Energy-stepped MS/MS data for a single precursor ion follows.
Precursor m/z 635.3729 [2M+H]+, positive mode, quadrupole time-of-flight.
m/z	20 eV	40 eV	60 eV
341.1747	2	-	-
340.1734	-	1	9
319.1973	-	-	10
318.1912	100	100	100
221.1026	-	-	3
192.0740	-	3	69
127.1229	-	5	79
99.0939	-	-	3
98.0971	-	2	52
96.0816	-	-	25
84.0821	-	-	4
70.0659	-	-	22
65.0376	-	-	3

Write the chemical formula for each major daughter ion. 318.1912 C14H23F3N5+, 127.1229 C7H15N2+, 98.0971 C6H12N+, 96.0816 C6H10N+, 70.0659 C4H8N+. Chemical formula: C14H22F3N5. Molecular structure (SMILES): CN1CCC(NCc2nnc3n2CCCC3C(F)(F)F)CC1.
